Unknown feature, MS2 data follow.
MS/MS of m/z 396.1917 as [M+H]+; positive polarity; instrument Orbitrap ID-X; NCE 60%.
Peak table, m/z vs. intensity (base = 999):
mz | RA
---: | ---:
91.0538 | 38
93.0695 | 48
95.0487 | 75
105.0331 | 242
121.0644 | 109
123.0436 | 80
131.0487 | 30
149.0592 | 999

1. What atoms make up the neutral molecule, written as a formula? C22H25N3O4
2. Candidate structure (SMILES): O=C(NCc1ccc2c(c1)OCCO2)NC1CCN(C(=O)c2ccccc2)CC1
